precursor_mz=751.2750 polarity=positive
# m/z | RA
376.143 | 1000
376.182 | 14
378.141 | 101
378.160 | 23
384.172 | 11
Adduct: [2M+H]+
Formula: C19H22ClN3O3
Rdbe: 10
Instrument: Bruker timsTOF Pro 2
Collision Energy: 20 eV
Ccs: 278.6
